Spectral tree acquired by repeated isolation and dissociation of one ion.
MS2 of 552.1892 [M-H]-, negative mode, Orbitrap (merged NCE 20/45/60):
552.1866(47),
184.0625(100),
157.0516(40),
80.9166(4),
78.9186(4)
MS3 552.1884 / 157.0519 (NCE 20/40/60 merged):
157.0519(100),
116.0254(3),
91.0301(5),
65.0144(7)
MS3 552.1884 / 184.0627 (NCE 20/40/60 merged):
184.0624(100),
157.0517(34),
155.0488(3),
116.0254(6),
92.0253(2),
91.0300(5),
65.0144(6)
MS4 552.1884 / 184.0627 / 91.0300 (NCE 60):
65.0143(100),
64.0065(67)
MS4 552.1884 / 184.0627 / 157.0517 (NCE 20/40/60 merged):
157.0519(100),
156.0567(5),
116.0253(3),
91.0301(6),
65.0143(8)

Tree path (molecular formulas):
C26H22F4N9O-, minus C18H17F4N5O gives C8H5N4-
C26H22F4N9O-, minus C17H16F4N4O gives C9H6N5-, minus C4H3N3 gives C5H3N2-
C26H22F4N9O-, minus C17H16F4N4O gives C9H6N5-, minus CHN gives C8H5N4-
- Which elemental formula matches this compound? C26H23F4N9O
- Title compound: Itacitinib
- Best-matching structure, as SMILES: N#CCC1(n2cc(-c3ncnc4[nH]ccc34)cn2)CN(C2CCN(C(=O)c3ccnc(C(F)(F)F)c3F)CC2)C1
